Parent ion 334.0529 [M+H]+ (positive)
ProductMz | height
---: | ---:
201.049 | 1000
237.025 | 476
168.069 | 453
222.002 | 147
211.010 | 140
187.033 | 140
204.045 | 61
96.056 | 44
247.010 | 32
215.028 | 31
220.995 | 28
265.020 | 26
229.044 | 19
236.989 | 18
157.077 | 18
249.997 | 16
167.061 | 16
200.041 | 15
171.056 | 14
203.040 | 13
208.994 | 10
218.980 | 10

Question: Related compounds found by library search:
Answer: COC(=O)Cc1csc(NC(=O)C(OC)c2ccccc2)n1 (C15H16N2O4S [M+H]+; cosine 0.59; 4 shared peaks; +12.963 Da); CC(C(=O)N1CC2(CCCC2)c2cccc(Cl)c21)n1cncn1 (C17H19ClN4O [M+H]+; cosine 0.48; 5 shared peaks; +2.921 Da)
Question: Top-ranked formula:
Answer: C14H12ClN5OS
Question: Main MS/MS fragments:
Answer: 247.010 C12H8ClN2S+, 237.025 C11H10ClN2S+, 215.028 C11H7N2OS+, 211.010 C9H8ClN2S+, 201.049 C11H9N2S+, 187.033 C10H7N2S+, 96.056 C4H6N3+
Question: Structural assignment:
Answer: CC(C(=O)Nc1cccnc1-c1ccc(Cl)s1)n1cncn1
Question: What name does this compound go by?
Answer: N-[2-(5-chlorothiophen-2-yl)pyridin-3-yl]-2-(1H-1,2,4-triazol-1-yl)propanamide
Question: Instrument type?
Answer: Bruker timsTOF Pro 2
Question: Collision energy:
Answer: 40 eV
Question: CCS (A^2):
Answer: 171.5
